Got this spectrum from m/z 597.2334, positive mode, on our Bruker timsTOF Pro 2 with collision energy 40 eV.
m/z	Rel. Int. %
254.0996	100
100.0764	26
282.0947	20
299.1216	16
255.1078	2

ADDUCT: [2M+H]+
FORMULA: C14H16F2N2O3
FRAGMENTS: 100.0764 C5H10NO+
RDBE: 7
SMILES: COC1CC(C(N)=O)N(C(=O)Cc2ccc(F)cc2F)C1
